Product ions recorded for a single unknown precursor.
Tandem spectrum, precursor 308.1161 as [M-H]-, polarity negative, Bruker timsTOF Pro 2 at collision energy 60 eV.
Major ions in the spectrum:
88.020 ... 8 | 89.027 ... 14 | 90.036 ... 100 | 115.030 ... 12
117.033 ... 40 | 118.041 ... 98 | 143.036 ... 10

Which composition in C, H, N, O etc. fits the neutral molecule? C16H15N5O2. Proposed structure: CC(=O)Nc1ccc(CNC(=O)c2ccc3[nH]nnc3c2)cc1.
